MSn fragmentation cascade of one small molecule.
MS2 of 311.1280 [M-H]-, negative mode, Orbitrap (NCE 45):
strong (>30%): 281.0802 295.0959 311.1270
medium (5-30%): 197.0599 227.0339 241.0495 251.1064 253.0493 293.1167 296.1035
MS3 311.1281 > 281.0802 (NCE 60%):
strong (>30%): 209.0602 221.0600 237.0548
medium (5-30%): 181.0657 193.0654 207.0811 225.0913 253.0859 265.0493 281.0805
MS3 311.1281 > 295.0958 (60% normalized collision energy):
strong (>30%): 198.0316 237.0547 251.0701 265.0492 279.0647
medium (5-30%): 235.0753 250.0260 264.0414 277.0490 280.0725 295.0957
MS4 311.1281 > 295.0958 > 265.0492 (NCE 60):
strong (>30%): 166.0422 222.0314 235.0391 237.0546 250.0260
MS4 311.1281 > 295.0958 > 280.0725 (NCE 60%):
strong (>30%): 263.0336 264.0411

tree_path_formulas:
C19H19O4- -(C2H6)-> C17H13O4-
C19H19O4- -(CH4)-> C18H15O4- -(C2H6)-> C16H9O4-
C19H19O4- -(CH4)-> C18H15O4- -(CH3)-> C17H12O4-
1. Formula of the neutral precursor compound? C19H20O4
2. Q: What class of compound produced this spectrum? Pyranocoumarins
3. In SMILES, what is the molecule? C=CC(C)(C)c1c2c(c(O)c3ccc(=O)oc13)C=CC(C)(C)O2
4. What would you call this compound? nor-Dentatin
5. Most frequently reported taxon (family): Rutaceae
